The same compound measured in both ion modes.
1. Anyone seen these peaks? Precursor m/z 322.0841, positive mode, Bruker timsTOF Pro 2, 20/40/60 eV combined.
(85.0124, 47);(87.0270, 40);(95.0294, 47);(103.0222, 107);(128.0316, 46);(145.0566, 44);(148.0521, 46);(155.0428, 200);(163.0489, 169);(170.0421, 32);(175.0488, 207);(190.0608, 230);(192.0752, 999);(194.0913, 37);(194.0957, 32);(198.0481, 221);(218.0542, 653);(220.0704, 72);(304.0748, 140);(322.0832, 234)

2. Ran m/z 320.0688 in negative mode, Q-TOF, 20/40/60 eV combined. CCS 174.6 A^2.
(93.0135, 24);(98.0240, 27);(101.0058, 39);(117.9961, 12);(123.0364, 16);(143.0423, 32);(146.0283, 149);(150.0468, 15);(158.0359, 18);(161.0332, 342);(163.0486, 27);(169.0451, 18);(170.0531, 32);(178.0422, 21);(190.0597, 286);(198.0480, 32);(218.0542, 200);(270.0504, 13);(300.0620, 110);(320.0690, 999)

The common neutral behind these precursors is 321.0768 from 322.0841 as [M+H]+; 321.0761 from 320.0688 as [M-H]-.
Formula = C12H14F3N3O2S
Fragments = from the [M-H]- precursor, 300.0620 C12H12F2N3O2S-; 218.0542 C8H7F3N3O-; 190.0597 C7H7F3N3-; 161.0332 C6H4F3N2-; 146.0283 C5H8NO2S-
Smiles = O=C(N1CCc2[nH]nc(C(F)(F)F)c2C1)C1(O)CCSC1
